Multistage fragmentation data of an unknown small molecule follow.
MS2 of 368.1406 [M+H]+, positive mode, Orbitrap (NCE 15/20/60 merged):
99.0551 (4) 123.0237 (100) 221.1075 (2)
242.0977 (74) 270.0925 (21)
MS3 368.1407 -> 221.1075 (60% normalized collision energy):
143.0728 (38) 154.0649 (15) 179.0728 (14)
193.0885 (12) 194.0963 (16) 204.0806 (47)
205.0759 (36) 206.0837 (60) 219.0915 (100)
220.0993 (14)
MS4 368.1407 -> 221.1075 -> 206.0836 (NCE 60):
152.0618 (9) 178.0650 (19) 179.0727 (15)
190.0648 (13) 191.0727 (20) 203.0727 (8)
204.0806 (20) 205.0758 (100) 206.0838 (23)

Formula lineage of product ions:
C20H19FN3O3+ -(C5H6FNO3)-> C15H13N2+ -(CH3)-> C14H10N2+
1. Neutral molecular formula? C20H18FN3O3
2. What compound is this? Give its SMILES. Cc1cc(NC(=O)C(Cc2ccccc2)NC(=O)c2ccccc2F)no1
